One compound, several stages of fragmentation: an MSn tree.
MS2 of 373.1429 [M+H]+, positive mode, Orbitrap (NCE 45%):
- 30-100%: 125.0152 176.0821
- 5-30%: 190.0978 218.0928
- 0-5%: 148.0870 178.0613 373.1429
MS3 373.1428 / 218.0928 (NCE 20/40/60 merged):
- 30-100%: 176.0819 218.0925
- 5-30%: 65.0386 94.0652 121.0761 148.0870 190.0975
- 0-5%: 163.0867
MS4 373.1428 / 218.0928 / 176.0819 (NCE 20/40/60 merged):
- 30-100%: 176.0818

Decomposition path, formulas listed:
C19H22ClN4O2+, minus C8H10ClN gives C11H12N3O2+, minus C2H2O gives C9H10N3O+
FORMULA	C19H21ClN4O2
SMILES	Cc1nc2cc(=O)[nH]n2c(C)c1CCC(=O)N(C)Cc1ccc(Cl)cc1
